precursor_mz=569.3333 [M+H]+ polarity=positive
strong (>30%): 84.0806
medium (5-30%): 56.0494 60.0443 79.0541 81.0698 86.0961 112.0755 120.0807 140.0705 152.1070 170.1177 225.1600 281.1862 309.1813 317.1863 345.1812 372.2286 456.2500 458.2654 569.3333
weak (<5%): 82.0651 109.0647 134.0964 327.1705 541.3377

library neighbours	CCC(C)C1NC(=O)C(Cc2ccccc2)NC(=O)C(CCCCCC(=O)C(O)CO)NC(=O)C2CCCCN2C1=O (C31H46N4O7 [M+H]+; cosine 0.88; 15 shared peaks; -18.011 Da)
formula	C31H44N4O6
fragments	541.3377 C30H45N4O5+; 458.2654 C25H36N3O5+; 456.2500 C25H34N3O5+; 120.0807 C8H10N+; 86.0961 C5H12N+; 84.0806 C5H10N+; 81.0698 C6H9+; 79.0541 C6H7+
neutral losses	CO (carbon monoxide) to 541.3377
diagnostic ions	120.0807 = phenylalanine immonium; 86.0961 = leucine/isoleucine immonium; 84.0806 = tetrahydropyridinium (piperidine type)
class	Amino acids, peptides, and analogues
smiles	C1(CCCCCC(=O)C2CO2)NC(=O)C2CCCCN2C(=O)C(CC(C)C)NC(=O)C(Cc2ccccc2)NC1=O
instrument	Orbitrap ID-X, MSn scans merged into one pseudo-MS2
collision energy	merged NCE 20/30/40/60
